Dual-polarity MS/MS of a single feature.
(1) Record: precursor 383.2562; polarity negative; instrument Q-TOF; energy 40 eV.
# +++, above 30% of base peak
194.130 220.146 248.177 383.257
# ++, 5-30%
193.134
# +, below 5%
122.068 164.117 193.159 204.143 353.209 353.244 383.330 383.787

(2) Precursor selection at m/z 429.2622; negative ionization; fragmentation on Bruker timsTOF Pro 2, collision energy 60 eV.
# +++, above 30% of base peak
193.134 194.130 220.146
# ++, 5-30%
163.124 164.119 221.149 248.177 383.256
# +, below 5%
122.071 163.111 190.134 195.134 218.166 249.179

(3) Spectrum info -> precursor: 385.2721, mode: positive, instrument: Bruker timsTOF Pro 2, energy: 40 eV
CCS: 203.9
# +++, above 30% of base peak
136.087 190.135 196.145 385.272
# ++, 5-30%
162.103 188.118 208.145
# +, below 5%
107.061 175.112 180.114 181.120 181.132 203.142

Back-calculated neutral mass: 384.2635 from 383.2562 as [M-H]-, 384.2640 from 429.2622 as [M+HCOO]-, 384.2648 from 385.2721 as [M+H]+.
Q: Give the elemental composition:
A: C21H32N6O
Q: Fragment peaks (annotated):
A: from the [M+HCOO]- precursor, 248.177 C14H22N3O-; 220.146 C12H18N3O-; 194.130 C10H16N3O-; 193.134 C11H17N2O-; 164.119 C9H14N3-
Q: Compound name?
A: 2-tert-butyl-N-[1-(6-ethylpyrimidin-4-yl)piperidin-4-yl]-6-(methoxymethyl)pyrimidin-4-amine
Q: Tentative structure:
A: CCc1cc(N2CCC(Nc3cc(COC)nc(C(C)(C)C)n3)CC2)ncn1
